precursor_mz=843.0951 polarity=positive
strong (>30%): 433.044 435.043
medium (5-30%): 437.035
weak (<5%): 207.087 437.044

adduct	[2M+Na]+
formula	C17H16Cl2N4O4
fragments	433.044 C17H16Cl2N4NaO4+
instrument	Bruker timsTOF Pro 2
collision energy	stepped 20/40/60 eV
ccs	258.6
